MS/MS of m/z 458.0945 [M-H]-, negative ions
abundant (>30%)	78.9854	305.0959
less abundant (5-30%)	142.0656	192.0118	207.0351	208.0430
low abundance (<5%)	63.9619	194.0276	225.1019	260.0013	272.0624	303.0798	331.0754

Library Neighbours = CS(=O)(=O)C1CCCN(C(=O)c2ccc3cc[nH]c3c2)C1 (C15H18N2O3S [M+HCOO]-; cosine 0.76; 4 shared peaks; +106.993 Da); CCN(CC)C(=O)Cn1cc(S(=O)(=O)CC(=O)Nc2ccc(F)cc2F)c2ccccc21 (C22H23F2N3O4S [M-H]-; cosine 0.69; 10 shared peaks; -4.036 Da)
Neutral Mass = 459.1020
Candidate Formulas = C22H22ClN3O4S (-0.4 ppm), C17H20Cl2F5N5 (+0.4 ppm), C13H21ClF3N9S2 (+3.4 ppm), C21H19F2N5OS2 (+4.1 ppm); 165 CHNOPSFCl formulas within 5 ppm
Formula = C22H22ClN3O4S
Precursor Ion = C22H21ClN3O4S-
Fragments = 331.0754 C16H15N2O4S-, 305.0959 C15H17N2O3S-, 208.0430 C10H10NO2S-, 192.0118 C9H6NO2S-, 78.9854 CH3O2S-, 63.9619 O2S-
Rdbe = 13
Smiles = O=C(CS(=O)(=O)c1cn(CC(=O)N2CCCC2)c2ccccc12)Nc1cccc(Cl)c1
Instrument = Orbitrap ID-X
Collision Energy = NCE 30%
